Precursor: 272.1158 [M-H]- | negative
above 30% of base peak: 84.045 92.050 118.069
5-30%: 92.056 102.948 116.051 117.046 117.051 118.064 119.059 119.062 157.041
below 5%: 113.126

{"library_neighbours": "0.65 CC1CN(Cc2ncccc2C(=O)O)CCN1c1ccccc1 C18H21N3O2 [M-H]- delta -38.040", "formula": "C13H15N5O2", "fragments": "118.069 C8H8N-; 116.051 C8H6N-; 92.050 C6H6N-; 84.045 C4H6NO-", "smiles": "O=C(Nc1ccc(Cc2nnn[nH]2)cc1)C1CCCO1", "instrument": "Bruker timsTOF Pro 2", "collision_energy": "60 eV", "ccs": "177.9"}
